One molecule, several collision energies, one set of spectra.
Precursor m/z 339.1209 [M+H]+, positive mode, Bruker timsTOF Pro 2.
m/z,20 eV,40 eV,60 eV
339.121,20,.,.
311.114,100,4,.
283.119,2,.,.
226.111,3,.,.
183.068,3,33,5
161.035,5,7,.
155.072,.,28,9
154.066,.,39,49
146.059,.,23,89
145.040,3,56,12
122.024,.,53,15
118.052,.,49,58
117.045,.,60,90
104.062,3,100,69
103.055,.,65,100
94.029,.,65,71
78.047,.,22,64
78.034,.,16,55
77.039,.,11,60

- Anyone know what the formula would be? C16H14N6O3
- Structure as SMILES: O=C(NCCc1cccc([N+](=O)[O-])c1)c1cncc(-n2ccnn2)c1
